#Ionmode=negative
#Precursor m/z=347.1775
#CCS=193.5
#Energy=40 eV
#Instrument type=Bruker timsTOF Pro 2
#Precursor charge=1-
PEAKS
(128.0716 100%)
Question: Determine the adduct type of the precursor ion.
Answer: [M-H]-
Question: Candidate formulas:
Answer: C19H25FN2O3 (-0.4 ppm), C9H23F3N8O3 (+0.7 ppm), C17H25ClN6 (+5.3 ppm), C18H30ClFO3 (-5.7 ppm), C17H22F2N6 (-7.5 ppm); 40 CHNOPSFCl formulas within 10 ppm
Question: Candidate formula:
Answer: C19H25FN2O3
Question: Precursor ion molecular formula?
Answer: C19H24FN2O3-
Question: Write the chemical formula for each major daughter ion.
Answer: 128.0716 C6H10NO2-
Question: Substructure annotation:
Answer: carboxylic acid; urea; benzene ring; piperidine; aryl fluoride
Question: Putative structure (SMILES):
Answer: O=C(O)C1CCN(C(=O)NC(c2cccc(F)c2)C2CCCC2)CC1
Question: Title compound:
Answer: 1-{[cyclopentyl(3-fluorophenyl)methyl]carbamoyl}piperidine-4-carboxylic acid
